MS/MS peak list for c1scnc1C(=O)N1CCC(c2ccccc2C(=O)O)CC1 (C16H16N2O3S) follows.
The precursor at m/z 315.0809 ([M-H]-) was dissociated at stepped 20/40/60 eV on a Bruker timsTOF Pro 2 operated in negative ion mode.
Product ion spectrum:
large (30-100%) | 244.0794,271.0906,315.0790
medium (5-30%) | 83.9914,84.9765,119.0254,237.1065
small (0-5%) | 116.0312
